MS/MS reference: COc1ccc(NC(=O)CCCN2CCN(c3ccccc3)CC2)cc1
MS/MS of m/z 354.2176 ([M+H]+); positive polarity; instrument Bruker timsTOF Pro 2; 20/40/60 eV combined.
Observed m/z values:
peak 95.049 6 (C6H7O+)
peak 112.076 8 (C6H10NO+)
peak 122.060 100 (C7H8NO+)
peak 136.076 2 (C8H10NO+)
peak 150.055 7 (C8H8NO2+)
peak 160.100 6 (C10H12N2+)
peak 174.092 2 (C11H12NO+)
peak 192.102 83 (C11H14NO2+)
peak 231.150 11 (C14H19N2O+)
peak 354.218 53 (C21H28N3O2+)
